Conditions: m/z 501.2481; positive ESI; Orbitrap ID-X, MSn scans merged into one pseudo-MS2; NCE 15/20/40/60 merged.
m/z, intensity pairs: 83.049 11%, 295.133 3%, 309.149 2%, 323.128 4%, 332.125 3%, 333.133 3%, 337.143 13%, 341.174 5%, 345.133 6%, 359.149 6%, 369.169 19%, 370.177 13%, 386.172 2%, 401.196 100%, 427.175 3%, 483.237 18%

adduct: [M+H]+
formula: C28H36O8
smiles: CC=C(C)C(=O)Oc1c(OC)c(OC)cc2c1-c1c(cc(OC)c(OC)c1OC)CC(C)(O)C(C)C2
main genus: Schisandra
